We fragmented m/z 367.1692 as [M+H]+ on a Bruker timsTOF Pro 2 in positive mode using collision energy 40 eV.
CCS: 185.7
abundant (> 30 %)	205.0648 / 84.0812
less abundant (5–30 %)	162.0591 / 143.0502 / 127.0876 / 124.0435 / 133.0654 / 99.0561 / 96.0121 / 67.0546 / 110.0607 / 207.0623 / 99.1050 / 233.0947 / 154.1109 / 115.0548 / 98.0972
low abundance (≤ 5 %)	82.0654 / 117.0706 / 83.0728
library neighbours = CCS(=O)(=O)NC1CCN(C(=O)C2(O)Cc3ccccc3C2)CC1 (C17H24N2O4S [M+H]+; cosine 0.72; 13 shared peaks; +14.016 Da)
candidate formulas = C18H26N2O4S (+1.6 ppm), C16H28F2N2OS2 (+2.2 ppm), C19H19FN6O (+4.1 ppm), C9H25F2N6O5P (+7.4 ppm), C15H30N2O4S2 (-7.6 ppm); 76 CHNOPSFCl formulas within 10 ppm
formula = C18H26N2O4S
fragments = 162.0591 C6H12NO2S+; 143.0502 C10H7O+; 84.0812 C5H10N+
diagnostic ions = 84.0812 = tetrahydropyridinium (piperidine type)
smiles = C1CN(C(=O)C2(O)Cc3ccccc3C2)CCC1N(CC)S(C)(=O)=O
